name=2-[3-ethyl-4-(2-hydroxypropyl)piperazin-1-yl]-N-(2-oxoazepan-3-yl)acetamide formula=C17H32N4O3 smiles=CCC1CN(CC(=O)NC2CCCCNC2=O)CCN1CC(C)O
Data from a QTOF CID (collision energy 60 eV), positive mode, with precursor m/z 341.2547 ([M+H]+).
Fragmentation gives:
111.092	999	C6H11N2+
156.126	276	C8H16N2O+
84.081	218	C5H10N+
82.065	179	C5H8N+
100.076	173	C5H10NO+
86.096	99	C5H12N+
126.115	98	C7H14N2+
70.065	93	C4H8N+
112.112	70	C7H14N+
125.107	67	C7H13N2+
102.092	58	C5H12NO+
97.076	57	C5H9N2+
CCS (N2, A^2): 184.7
